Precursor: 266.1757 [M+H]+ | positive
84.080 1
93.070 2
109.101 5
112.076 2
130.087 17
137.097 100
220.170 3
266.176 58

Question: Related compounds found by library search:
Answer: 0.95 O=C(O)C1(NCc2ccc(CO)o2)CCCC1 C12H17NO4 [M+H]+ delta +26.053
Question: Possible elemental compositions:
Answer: C12H24FNO4 (-1.9 ppm), C15H23NO3 (+2.4 ppm), C13H25F2NS (+3.2 ppm), C10H24ClN5O (+5.6 ppm), C9H24N5O2P (+6.3 ppm); 8 CHNOPSFCl formulas within 10 ppm
Question: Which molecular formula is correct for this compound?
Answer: C15H23NO3
Question: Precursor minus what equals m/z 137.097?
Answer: C6H11NO2
Question: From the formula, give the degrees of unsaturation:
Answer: 5
Question: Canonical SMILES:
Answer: CC1CCC(=CC(=O)N2CCC(C)(C(=O)O)C2)CC1
Question: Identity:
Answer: 3-methyl-1-[2-(4-methylcyclohexylidene)acetyl]pyrrolidine-3-carboxylic acid
Question: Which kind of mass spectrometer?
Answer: Bruker timsTOF Pro 2
Question: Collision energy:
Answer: 20 eV
Question: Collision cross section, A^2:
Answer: 165.2
